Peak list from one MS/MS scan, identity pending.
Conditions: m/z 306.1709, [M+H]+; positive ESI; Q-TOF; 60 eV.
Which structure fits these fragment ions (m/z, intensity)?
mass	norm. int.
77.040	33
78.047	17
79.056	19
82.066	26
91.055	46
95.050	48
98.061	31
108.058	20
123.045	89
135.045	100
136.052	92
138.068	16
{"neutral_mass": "305.1627", "precursor_ion": "C17H24NO4+", "fragments": "136.052 C8H8O2+; 135.045 C8H7O2+; 123.045 C7H7O2+; 98.061 C5H8NO+; 95.050 C6H7O+; 91.055 C7H7+; 82.066 C5H8N+; 77.040 C6H5+", "diagnostic_ions": "77.040 = phenyl", "formula": "C17H23NO4", "rdbe": "7", "groups": "amide, methoxy, benzene ring, morpholine", "smiles": "COc1cc(C)ccc1OCC(=O)N1CCOC(C2CC2)C1"}
